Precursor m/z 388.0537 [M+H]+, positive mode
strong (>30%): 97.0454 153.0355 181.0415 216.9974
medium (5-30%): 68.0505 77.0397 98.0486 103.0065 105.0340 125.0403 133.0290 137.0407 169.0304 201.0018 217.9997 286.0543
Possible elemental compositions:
C15H15ClFN3O4S (+2.2 ppm), C14H15FN3O5PS (+2.6 ppm), C13H15Cl2N7OS (+7.3 ppm); 192 CHNOPSFCl formulas within 10 ppm
Assigned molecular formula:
C15H15ClFN3O4S
Note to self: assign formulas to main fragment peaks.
216.9974 C8H6FO4S+, 153.0355 C8H6FO2+, 105.0340 C7H5O+, 103.0065 C3H4ClN2+, 97.0454 C6H6F+
Sum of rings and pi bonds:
9
Predicted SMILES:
O=C(O)c1cc(C)cc(S(=O)(=O)N2CCC(n3cc(Cl)cn3)C2)c1F
MS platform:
Bruker timsTOF Pro 2
CE:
40 eV
Collision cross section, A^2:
184.8
